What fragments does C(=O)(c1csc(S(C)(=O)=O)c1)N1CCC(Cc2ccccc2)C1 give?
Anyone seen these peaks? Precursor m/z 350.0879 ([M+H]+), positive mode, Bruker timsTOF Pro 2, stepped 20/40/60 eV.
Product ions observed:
dominant: 188.969 [C6H5O3S2+]; 350.090 [C17H20NO3S2+]
intermediate: 91.055 [C7H7+]; 109.983 [C5H2OS+]
minor: 81.988 [C4H2S+]; 117.071 [C9H9+]; 145.102 [C11H13+]
